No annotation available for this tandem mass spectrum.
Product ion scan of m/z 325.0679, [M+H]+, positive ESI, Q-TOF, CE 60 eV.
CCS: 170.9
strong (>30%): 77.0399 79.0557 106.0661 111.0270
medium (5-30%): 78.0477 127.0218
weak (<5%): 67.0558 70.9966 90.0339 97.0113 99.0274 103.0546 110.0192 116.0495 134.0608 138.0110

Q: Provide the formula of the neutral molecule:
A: C14H16N2O3S2
Q: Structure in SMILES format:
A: Cc1cc(S(=O)(=O)NC(C(N)=O)c2ccccc2)c(C)s1
